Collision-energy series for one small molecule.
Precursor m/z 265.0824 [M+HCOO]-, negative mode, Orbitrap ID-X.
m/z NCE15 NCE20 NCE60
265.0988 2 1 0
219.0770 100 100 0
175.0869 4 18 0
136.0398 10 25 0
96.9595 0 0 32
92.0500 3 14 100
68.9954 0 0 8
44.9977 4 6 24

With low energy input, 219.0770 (C11H11N2O3-) is the prominent product ion; with high energy input, 92.0500 (C6H6N-) is.
Composition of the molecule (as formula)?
C11H12N2O3
Deduced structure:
O=C(Nc1ccc(C(=O)O)cc1)NC1CC1
